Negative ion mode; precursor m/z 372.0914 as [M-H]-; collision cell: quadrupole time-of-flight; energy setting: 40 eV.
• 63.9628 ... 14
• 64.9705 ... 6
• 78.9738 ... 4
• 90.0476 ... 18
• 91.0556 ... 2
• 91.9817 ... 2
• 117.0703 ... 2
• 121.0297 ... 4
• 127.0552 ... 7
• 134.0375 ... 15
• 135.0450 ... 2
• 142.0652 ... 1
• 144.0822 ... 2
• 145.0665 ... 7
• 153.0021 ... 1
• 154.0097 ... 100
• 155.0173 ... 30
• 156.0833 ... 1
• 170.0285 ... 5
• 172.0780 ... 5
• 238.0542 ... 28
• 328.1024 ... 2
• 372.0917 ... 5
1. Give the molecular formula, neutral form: C19H19NO5S
2. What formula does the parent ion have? C19H18NO5S-
3. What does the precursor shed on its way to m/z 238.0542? C8H6O2
4. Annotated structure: O=C(O)c1cccc(CS(=O)(=O)N2CCC3(C2)OCc2ccccc23)c1
